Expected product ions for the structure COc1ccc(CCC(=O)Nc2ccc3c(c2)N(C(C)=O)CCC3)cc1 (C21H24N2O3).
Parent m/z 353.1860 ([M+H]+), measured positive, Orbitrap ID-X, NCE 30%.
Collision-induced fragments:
- short (up to 5%): 335.1751
- medium (5 to 30%): 149.1072 353.1853
- tall (over 30%): 121.0646 191.1177 311.1752
